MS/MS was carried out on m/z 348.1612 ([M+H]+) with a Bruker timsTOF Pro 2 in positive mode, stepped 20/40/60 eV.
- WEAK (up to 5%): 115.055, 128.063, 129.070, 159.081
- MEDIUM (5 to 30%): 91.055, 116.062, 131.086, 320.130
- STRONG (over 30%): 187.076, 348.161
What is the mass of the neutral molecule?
347.1533
Report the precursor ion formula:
C19H23FNO4+
Which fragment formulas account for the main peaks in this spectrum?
320.130 C17H19FNO4+; 131.086 C7H12FO+; 116.062 C9H8+; 115.055 C6H8FO+; 91.055 C4H8FO+
What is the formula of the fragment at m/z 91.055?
C4H8FO+
Neutral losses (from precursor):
C2H4 (ethylene) to 320.130
Q: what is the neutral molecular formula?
C19H22FNO4
How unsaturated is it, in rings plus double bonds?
9
Which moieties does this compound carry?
ester, amide, benzene ring, furan
Identify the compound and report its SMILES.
CCOC(=O)C(F)C1CN(C(=O)c2oc3c(C)ccc(C)c3c2C)C1
